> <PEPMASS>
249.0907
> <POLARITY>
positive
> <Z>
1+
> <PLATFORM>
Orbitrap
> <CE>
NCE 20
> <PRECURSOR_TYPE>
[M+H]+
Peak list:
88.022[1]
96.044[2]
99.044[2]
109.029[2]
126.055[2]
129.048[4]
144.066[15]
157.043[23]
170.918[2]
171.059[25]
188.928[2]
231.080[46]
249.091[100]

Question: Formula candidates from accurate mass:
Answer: C9H13F5O2 (-0.6 ppm), C9H16N2O4S (+1.4 ppm), C8H14FN4O2P (-1.7 ppm), C10H12N6S (-4.0 ppm), C12H12F4O (+4.0 ppm); 11 CHNOPSFCl formulas within 5 ppm
Question: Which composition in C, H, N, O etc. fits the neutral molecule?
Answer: C9H16N2O4S
Question: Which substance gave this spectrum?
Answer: 2-(Ethylamino)-5-(hydroxymethyl)-5,6,7,7a-tetrahydro-3aH-pyrano[3,2-d][1,3]thiazole-6,7-diol
Question: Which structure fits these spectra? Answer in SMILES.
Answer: N1=C(NCC)SC2OC(CO)C(O)C(O)C12
